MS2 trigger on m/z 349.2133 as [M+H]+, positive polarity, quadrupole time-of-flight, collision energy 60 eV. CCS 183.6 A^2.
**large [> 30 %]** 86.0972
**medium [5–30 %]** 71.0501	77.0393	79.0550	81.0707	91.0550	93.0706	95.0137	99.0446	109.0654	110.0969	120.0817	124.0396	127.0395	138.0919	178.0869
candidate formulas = C19H28N2O4 (+3.2 ppm), C17H25FN6O (-3.9 ppm), C19H28F4O (-4.6 ppm), C10H27F3N8S (+8.3 ppm); 30 CHNOPSFCl formulas within 10 ppm
formula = C19H28N2O4
precursor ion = C19H29N2O4+
fragments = 138.0919 C8H12NO+; 127.0395 C6H7O3+; 109.0654 C7H9O+; 99.0446 C5H7O2+; 91.0550 C7H7+; 86.0972 C5H12N+; 81.0707 C6H9+; 77.0393 C6H5+
smiles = COC(=O)C1CC1C(=O)N1CCC2(CC1)CC2C(=O)N1CCCCC1
